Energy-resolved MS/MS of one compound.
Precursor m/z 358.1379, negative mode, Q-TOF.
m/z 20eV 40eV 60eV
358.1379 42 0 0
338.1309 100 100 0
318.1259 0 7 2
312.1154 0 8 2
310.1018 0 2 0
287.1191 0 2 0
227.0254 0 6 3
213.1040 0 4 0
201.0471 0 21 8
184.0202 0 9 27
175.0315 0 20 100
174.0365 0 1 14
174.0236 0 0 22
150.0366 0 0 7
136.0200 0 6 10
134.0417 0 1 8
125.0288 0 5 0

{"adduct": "[M-H]-", "formula": "C19H19F2N3O2", "smiles": "O=C(Nc1ccnc(Oc2ccc(F)cc2F)c1)N1CCC2CCCC21"}
